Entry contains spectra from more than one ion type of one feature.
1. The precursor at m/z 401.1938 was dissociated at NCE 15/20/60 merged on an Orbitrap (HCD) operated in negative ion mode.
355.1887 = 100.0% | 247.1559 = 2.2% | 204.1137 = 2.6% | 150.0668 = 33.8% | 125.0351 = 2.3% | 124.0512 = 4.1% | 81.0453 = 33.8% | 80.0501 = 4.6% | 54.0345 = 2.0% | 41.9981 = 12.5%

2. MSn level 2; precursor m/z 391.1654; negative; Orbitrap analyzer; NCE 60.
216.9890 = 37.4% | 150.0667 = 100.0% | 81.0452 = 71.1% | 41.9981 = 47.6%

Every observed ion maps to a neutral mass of 356.1956 from 401.1938 as [M+HCOO]-; 356.1960 from 391.1654 as [M+Cl]-.
formula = C18H24N6O2
fragments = from the [M+Cl]- precursor, 150.0667 C7H8N3O-; 81.0452 C4H5N2-; 41.9981 CNO-
smiles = Cc1cn[nH]c1C(=O)N1CCN(C(=O)c2[nH]ncc2C)C2CCCCC21
